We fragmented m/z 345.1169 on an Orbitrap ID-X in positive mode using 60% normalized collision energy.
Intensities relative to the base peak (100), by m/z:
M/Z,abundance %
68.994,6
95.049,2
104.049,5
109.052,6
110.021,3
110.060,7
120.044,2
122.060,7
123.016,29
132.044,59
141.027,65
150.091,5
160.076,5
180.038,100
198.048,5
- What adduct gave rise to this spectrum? [M+H]+
- Molecular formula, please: C14H15F3N4O3
- Report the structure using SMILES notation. CCOc1ccccc1NC(=O)Cn1nc(C(F)(F)F)n(C)c1=O
